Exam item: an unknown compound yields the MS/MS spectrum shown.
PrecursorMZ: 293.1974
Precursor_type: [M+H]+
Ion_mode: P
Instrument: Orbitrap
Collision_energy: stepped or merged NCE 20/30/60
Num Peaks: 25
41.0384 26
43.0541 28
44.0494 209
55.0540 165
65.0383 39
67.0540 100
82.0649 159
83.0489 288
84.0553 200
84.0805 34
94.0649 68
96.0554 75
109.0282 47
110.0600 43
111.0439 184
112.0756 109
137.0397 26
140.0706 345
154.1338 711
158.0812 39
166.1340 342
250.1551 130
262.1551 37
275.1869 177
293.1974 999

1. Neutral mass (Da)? 292.1899
2. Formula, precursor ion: C15H25N4O2+
3. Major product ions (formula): 166.1340 C9H16N3+, 154.1338 C8H16N3+, 140.0706 C7H10NO2+, 83.0489 C5H7O+, 44.0494 C2H6N+
4. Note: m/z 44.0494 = C2H6N+
5. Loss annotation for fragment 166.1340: C6H9NO2
6. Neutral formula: C15H24N4O2
7. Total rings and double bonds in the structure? 6
8. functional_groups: amide; secondary amine; pyrrolidine; pyrazole
9. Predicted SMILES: C(Cn1ccc(NC(=O)C23CNCC2COC3)n1)C(C)C
